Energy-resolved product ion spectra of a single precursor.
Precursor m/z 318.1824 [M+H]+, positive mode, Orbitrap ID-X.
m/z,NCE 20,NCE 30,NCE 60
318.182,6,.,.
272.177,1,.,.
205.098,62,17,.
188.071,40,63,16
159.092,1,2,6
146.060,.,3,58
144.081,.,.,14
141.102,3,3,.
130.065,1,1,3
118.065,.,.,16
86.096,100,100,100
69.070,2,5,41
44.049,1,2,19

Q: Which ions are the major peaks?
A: 205.098 C11H13N2O2+, 188.071 C11H10NO2+, 144.081 C10H10N+, 118.065 C8H8N+, 86.096 C5H12N+, 69.070 C5H9+, 44.049 C2H6N+
Q: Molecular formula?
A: C17H23N3O3
Q: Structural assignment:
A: CCC(C)C(N)C(=O)NC(Cc1c[nH]c2ccccc12)C(=O)O
Q: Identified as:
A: isoleucyltryptophan
